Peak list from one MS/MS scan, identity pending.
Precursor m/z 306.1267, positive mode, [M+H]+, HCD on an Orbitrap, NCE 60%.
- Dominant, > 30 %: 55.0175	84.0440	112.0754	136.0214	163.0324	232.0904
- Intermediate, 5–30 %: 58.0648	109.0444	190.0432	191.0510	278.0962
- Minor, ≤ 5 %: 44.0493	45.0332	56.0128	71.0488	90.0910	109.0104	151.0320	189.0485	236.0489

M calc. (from [M+H]+): 306.1267 - 1.0073 = 305.1194 Da
Got 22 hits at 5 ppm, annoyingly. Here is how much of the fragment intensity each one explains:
C14H21ClFNO3 +0.1 ppm, 91%
C13H21FNO4P +0.7 ppm, 90%
C15H19N3O2S -1.2 ppm, 98%
C12H17F2N3O4 +2.3 ppm, 64%
C8H16FN9OS +3.8 ppm, 98%
Equal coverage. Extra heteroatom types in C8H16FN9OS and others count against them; C15H19N3O2S stands (-1.2 ppm, RDBE 8).
Peak-by-peak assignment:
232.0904 C12H14N3S+, loss of C3H6O2 (methyl acetate or propionic acid)
163.0324 C8H7N2S+, loss of C7H13NO2
112.0754 C6H10NO+, loss of C9H10N2OS
84.0440 C4H6NO+, loss of C11H14N2OS
55.0175 C3H3O+, loss of C12H17N3OS
Answer: C15H19N3O2S, COCCCNC(=O)C1CN(c2nc3ccccc3s2)C1
